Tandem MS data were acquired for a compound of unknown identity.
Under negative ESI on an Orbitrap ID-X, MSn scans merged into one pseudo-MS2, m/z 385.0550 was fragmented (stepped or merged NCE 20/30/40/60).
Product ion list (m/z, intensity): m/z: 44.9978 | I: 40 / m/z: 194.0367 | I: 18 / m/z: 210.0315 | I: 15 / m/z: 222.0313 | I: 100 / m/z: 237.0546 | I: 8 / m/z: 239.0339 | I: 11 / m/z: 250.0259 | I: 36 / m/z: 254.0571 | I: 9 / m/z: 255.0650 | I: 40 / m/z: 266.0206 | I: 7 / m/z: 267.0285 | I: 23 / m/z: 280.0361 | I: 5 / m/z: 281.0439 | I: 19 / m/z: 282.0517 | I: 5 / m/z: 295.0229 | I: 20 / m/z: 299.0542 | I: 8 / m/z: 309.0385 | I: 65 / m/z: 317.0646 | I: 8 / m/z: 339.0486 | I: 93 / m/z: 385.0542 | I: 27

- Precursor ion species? [M+HCOO]-
- Which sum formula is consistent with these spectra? C18H12O7
- Identified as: Austocystin I
- What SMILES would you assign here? COc1c2c(cc3oc4cccc(O)c4c(=O)c13)OC1OC=CC21O
